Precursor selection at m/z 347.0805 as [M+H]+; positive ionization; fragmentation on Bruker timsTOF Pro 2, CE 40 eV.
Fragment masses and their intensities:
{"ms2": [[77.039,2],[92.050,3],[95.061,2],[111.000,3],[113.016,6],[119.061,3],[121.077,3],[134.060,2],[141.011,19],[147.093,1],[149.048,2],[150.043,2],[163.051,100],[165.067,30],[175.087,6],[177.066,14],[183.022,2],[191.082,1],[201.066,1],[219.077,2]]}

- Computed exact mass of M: 346.0720
- Precursor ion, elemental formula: C17H16ClN2O4+
- Precursor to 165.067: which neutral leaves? C9H7ClO2
- Molecular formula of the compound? C17H15ClN2O4
- What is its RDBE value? 11
- Elucidated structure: c1c(NC(=O)CCOc2ccccc2Cl)ccc2c1oc(=O)n2C
